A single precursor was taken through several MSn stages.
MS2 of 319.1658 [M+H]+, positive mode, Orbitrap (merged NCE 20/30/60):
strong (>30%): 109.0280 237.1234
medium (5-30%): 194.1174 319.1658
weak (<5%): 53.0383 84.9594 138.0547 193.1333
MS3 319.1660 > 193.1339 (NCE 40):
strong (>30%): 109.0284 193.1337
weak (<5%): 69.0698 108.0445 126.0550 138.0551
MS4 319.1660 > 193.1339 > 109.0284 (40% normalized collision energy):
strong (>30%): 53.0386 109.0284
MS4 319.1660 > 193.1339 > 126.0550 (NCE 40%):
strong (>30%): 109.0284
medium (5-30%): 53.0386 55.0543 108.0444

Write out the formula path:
C17H23N2O4+ -(C6H6O3)-> C11H17N2O+
Which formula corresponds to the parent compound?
C17H22N2O4
Compound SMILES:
Cc1ccc(C(=O)NCC(C)(C)CNC(=O)c2ccc(C)o2)o1
